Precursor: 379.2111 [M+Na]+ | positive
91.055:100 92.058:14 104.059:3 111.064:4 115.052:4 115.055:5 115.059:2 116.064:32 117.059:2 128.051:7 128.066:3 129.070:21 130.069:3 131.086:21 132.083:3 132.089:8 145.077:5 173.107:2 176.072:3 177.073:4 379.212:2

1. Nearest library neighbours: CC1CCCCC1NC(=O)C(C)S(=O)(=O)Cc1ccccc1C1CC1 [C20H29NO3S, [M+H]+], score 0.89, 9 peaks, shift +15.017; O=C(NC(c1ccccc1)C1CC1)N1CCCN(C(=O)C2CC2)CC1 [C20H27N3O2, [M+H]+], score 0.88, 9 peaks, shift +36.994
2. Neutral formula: C20H28N4O2
3. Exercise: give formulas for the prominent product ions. 145.077 C9H9N2+; 131.086 C10H11+; 129.070 C10H9+; 128.051 C9H6N+; 116.064 C9H8+; 115.055 C9H7+; 91.055 C7H7+
4. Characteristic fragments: 91.055 = benzyl/tropylium
5. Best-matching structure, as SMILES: CC(C)(C)c1nc(C(C)(C)NC(=O)NC(c2ccccc2)C2CC2)no1
6. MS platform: Bruker timsTOF Pro 2
7. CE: 60 eV
8. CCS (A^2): 196.8
